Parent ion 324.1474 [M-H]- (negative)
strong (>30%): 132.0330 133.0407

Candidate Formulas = C9H21ClFN9O (+1.6 ppm), C17H19N5O2 (+2.5 ppm), C17H27NOS2 (+3.9 ppm); 32 CHNOPSFCl formulas within 10 ppm
Formula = C17H19N5O2
Fragments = 133.0407 C7H5N2O-
Rdbe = 11
Smiles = CN1C(=O)CC(CNc2nc3ccccc3o2)C1c1cnn(C)c1
Name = (4S,5R)-4-{[(1,3-benzoxazol-2-yl)amino]methyl}-1-methyl-5-(1-methyl-1H-pyrazol-4-yl)pyrrolidin-2-one
Instrument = Bruker timsTOF Pro 2
Collision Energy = 40 eV
Ccs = 178.2
